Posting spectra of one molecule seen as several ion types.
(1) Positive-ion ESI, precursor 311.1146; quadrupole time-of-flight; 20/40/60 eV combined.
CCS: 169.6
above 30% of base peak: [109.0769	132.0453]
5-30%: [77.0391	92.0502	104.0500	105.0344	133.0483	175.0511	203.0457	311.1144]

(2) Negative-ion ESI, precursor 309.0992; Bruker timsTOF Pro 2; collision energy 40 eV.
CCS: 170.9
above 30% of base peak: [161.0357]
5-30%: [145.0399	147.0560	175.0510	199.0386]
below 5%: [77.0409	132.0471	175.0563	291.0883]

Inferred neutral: 310.1073 from 311.1146 as [M+H]+, 310.1065 from 309.0992 as [M-H]-
1. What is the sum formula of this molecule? C16H14N4O3
2. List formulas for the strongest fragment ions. from the [M-H]- precursor, 175.0510 C9H7N2O2-; 161.0357 C8H5N2O2-; 147.0560 C8H7N2O-; 145.0399 C8H5N2O-; 77.0409 C6H5-
3. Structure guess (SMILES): O=C(Cn1c(=O)[nH]c(=O)c2ccccc21)NCc1ccccn1
